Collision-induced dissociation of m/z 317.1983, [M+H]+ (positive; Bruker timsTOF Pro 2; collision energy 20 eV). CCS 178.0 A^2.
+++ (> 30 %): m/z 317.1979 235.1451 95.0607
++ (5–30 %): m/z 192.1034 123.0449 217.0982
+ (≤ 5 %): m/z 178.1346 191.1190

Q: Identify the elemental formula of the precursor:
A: C17H25N4O2+
Q: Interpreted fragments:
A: 235.1451 C13H19N2O2+, 192.1034 C11H14NO2+, 95.0607 C5H7N2+
Q: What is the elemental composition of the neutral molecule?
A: C17H24N4O2
Q: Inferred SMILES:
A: Cc1cc(C(=O)NC2CCN(Cc3nccn3C)CC2)c(C)o1
